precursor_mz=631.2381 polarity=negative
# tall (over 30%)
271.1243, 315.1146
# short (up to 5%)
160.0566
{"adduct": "[2M-H]-", "formula": "C17H17FN2O3", "groups": "carboxylic acid; amide; benzene ring; pyridine; piperidine; aryl fluoride", "smiles": "C(=O)(O)C1CCCN(C(=O)c2cc3ccc(F)cc3nc2C)C1", "name": "1-(7-fluoro-2-methylquinoline-3-carbonyl)piperidine-3-carboxylic acid", "instrument": "Bruker timsTOF Pro 2", "collision_energy": "40 eV", "ccs": "235.6"}
